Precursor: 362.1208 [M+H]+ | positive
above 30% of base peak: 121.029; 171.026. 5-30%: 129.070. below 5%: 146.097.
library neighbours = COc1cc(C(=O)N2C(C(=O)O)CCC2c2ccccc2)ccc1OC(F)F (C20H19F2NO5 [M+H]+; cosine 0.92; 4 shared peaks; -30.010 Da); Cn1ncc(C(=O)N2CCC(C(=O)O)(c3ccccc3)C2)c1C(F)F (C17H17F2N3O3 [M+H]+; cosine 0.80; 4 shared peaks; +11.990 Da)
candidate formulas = C13H23Cl2F2N3O2 (0.0 ppm), C19H17F2NO4 (+2.7 ppm), C11H22ClF2N5O2S (-4.3 ppm), C15H19F3N3O2P (-8.8 ppm); 94 CHNOPSFCl formulas within 10 ppm
formula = C19H17F2NO4
fragments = 171.026 C8H5F2O2+; 146.097 C10H12N+; 129.070 C10H9+; 121.029 C7H5O2+
smiles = O=C(O)C1CCC(c2ccccc2)N1C(=O)c1ccc(OC(F)F)cc1
name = (5S)-1-[4-(difluoromethoxy)benzoyl]-5-phenylpyrrolidine-2-carboxylic acid
instrument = Bruker timsTOF Pro 2
collision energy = 40 eV
ccs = 176.4
